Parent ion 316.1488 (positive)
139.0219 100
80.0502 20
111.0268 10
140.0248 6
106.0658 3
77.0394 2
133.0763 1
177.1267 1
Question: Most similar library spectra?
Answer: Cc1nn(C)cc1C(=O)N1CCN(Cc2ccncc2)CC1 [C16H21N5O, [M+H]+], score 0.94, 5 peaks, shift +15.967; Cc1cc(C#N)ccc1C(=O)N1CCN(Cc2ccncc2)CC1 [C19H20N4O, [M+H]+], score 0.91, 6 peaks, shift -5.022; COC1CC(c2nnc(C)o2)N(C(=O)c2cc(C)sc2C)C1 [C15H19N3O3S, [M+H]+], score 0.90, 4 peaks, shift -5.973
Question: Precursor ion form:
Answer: [M+H]+
Question: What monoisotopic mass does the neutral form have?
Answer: 315.1405
Question: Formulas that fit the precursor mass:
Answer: C9H23ClFN7S (+2.2 ppm), C17H21N3OS (+3.1 ppm), C11H23F2N3O3S (-4.1 ppm), C16H23ClFNO2 (+4.4 ppm), C14H19F2N3O3 (+6.6 ppm); 34 CHNOPSFCl formulas within 10 ppm
Question: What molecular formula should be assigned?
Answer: C17H21N3OS
Question: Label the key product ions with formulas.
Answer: 139.0219 C7H7OS+; 111.0268 C6H7S+; 80.0502 C5H6N+
Question: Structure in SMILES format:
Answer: Cc1cc(C(=O)N2CCN(Cc3ccncc3)CC2)c(C)s1
Question: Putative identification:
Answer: 1-(2,5-dimethylthiophene-3-carbonyl)-4-[(pyridin-4-yl)methyl]piperazine
Question: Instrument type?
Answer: Bruker timsTOF Pro 2
Question: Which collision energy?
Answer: 40 eV
Question: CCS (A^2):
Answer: 190.2
